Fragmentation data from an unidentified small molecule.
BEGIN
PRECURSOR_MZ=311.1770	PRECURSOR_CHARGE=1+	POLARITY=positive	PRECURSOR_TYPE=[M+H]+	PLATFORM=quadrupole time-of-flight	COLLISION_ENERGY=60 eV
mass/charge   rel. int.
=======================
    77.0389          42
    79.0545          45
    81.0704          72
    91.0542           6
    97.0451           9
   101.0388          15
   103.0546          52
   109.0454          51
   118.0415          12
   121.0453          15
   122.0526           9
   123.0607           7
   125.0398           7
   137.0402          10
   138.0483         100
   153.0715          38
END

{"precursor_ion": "C16H24FN2O3+", "fragments": "138.0483 C8H7FO+; 109.0454 C7H6F+; 103.0546 C8H7+; 81.0704 C6H9+; 79.0545 C6H7+", "formula": "C16H23FN2O3", "rdbe": "6", "groups": "alcohol, methoxy, urea, benzene ring, aryl fluoride", "smiles": "COc1cc(CCNC(=O)NCC2CCC(O)C2)ccc1F"}
